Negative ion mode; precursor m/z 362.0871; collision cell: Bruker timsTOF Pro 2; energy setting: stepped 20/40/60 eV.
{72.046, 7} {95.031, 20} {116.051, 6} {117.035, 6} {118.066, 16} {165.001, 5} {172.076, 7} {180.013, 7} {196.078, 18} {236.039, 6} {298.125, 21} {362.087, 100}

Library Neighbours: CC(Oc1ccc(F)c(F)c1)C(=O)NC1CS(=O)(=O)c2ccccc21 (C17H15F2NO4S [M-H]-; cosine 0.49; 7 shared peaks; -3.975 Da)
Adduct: [M-H]-
Neutral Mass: 363.0941
Candidate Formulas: C18H18FNO4S (+0.9 ppm), C18H16ClF2N3O (-1.7 ppm), C12H24Cl2FN3O2S (-1.8 ppm), C15H16F3NO6 (+3.9 ppm); 106 CHNOPSFCl formulas within 10 ppm
Formula: C18H18FNO4S
Fragments: 298.125 C18H17FNO2-; 196.078 C10H11FNO2-; 118.066 C8H8N-; 95.031 C6H4F-; 72.046 C3H6NO-
Smiles: O=S1(=O)CC(NC(=O)C(C)OCc2ccc(F)cc2)c2ccccc21
